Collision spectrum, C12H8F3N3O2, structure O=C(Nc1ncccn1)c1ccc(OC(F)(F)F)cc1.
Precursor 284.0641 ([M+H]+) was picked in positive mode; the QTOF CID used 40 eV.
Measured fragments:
intense (above 30% of base peak):
189.0173
moderate (5-30%):
95.0295 161.0215
faint (below 5%):
75.0236 79.0300 97.0401 123.0357
CCS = 158.0
